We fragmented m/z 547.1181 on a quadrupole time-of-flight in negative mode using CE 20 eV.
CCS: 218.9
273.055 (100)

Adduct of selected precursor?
[2M-H]-
Which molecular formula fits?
C10H14N2O5S
How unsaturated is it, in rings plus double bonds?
5
